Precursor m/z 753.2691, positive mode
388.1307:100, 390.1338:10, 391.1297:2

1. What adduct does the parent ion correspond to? [2M+Na]+
2. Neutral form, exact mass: 365.1409
3. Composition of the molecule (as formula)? C17H23N3O4S
4. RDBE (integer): 8
5. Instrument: Bruker timsTOF Pro 2
6. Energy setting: 40 eV
7. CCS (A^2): 257.9
